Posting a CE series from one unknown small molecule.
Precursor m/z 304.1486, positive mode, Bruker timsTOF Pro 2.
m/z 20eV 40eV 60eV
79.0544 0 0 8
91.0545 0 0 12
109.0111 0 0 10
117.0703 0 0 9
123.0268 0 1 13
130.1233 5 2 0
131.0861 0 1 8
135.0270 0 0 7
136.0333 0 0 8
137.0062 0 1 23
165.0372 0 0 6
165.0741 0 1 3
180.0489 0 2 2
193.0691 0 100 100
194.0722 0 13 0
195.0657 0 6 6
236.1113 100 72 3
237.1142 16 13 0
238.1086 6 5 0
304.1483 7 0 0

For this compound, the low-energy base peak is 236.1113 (C13H18NOS+) and the high-energy base peak is 193.0691 (C11H13OS+).
1. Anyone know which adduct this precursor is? [M+H]+
2. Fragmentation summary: 236.1113 C13H18NOS+; 193.0691 C11H13OS+; 137.0062 C7H5OS+; 123.0268 C7H7S+; 109.0111 C6H5S+
3. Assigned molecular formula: C16H21N3OS
4. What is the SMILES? CCC1CCc2sc(C(=O)NCCn3ccnc3)cc2C1
